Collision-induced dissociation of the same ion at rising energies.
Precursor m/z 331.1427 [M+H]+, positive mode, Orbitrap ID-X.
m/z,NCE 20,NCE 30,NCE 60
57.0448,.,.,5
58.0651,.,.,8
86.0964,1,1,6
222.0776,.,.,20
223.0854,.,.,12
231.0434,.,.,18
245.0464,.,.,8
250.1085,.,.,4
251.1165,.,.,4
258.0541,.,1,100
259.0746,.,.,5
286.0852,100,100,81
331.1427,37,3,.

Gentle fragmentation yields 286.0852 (C14H13ClN5+) as the main ion, while stronger fragmentation makes 258.0541 (C12H9ClN5+) the main ion.
{"fragments": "286.0852 C14H13ClN5+; 258.0541 C12H9ClN5+; 231.0434 C11H8ClN4+; 223.0854 C12H9N5+; 222.0776 C12H8N5+", "formula": "C16H19ClN6", "smiles": "c1(Cl)ccc(-n2ncc3c(NCCCN(C)C)ncnc32)cc1"}
